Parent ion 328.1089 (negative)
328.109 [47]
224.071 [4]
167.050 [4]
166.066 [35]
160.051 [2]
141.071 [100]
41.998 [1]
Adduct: [M-H]-
Neutral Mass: 329.1164
Candidate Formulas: C20H15N3O2 (-0.8 ppm), C11H17FN7O2P (-1.1 ppm), C12H17ClFN7O (-1.6 ppm), C15H16ClN7 (+1.8 ppm); 29 CHNOPSFCl formulas within 5 ppm
Formula: C20H15N3O2
Fragments: 167.050 C12H7O-, 166.066 C12H8N-, 141.071 C11H9-
Smiles: O=C(Cc1cccc2ccccc12)Nc1cc(-c2ccccn2)no1
Name: 2-(NAPHTHALEN-1-YL)-N-[3-(PYRIDIN-2-YL)-1,2-OXAZOL-5-YL]ACETAMIDE
Instrument: Orbitrap ID-X, MSn scans merged into one pseudo-MS2
Collision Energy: stepped or merged NCE 20/30/40/60
